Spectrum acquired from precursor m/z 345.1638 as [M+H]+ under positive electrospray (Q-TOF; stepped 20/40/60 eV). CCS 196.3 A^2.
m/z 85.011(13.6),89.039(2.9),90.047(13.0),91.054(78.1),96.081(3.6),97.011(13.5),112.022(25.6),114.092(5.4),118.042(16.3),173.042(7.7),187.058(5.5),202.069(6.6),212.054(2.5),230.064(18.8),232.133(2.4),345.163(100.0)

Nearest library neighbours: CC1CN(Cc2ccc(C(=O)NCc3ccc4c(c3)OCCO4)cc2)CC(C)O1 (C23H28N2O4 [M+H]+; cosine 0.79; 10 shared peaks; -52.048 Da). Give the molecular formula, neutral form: C19H24N2O2S. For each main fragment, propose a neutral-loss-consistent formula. 230.064 C13H12NOS+, 112.022 C5H6NS+, 91.054 C7H7+. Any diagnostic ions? 91.054 = benzyl/tropylium. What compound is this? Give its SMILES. O=C(NCc1ccsc1)c1ccc(CN2CCC(CO)CC2)cc1. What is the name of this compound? 4-{[4-(hydroxymethyl)piperidin-1-yl]methyl}-N-[(thiophen-3-yl)methyl]benzamide.
